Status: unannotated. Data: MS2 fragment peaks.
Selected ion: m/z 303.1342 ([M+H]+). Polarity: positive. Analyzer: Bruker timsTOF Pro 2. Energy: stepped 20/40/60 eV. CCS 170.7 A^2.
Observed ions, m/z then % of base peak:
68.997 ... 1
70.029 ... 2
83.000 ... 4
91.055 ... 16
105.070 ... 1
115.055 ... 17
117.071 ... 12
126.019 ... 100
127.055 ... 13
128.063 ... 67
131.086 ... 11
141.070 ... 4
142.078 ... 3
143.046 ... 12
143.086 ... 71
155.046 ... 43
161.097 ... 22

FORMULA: C16H18N2O4
SMILES: COc1cc(C(=O)NCC2CCOC2c2ccccc2)on1
NAME: 3-methoxy-N-{[(2S,3R)-2-phenyloxolan-3-yl]methyl}-1,2-oxazole-5-carboxamide
